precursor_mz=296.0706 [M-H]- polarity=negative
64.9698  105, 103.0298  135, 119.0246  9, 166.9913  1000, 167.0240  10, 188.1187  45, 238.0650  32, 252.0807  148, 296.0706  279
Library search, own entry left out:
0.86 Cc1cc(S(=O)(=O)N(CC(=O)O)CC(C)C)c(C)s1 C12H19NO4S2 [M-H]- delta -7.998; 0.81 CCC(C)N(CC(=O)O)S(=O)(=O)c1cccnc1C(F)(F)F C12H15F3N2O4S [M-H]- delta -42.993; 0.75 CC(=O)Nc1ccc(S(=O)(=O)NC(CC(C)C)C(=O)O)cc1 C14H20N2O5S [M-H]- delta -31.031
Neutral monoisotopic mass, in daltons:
297.0783
Identify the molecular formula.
C12H15N3O4S
Inferred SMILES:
c1ncc(S(=O)(=O)N(CC(=O)O)CC(C)C)cc1C#N
Instrument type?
Orbitrap ID-X
Energy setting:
NCE 15
